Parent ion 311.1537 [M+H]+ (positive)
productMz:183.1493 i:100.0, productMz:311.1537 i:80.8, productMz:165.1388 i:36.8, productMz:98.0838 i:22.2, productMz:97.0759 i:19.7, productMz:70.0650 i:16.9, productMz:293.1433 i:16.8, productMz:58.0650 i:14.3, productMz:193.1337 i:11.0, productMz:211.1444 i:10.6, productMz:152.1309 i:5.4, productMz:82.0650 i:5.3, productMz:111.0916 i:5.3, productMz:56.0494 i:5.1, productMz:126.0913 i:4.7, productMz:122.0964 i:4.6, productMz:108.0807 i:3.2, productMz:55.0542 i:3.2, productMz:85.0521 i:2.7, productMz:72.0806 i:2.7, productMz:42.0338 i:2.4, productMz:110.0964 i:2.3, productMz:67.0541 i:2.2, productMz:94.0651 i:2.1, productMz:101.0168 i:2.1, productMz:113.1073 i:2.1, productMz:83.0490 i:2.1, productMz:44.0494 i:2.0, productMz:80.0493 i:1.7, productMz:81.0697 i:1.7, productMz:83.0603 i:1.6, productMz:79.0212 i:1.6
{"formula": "C14H22N4O2S", "fragments": "183.1493 C10H19N2O+, 165.1388 C10H17N2+, 98.0838 C5H10N2+, 97.0759 C5H9N2+, 70.0650 C4H8N+", "groups": "amide; alcohol; tertiary amine; piperazine; thiazole", "smiles": "O=C(CN1CCN(CC(O)C2CC2)CC1)Nc1nccs1", "instrument": "Orbitrap ID-X", "collision_energy": "merged NCE 20/30/60"}
